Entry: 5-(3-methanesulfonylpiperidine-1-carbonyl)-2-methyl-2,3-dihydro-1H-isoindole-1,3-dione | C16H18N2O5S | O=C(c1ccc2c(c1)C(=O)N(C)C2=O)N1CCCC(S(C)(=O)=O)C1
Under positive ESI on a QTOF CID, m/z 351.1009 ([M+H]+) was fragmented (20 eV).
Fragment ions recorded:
188.035	100	C10H6NO3+
194.056	6
271.108	5	C15H15N2O3+
351.102	85	C16H19N2O5S+
CCS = 181.4
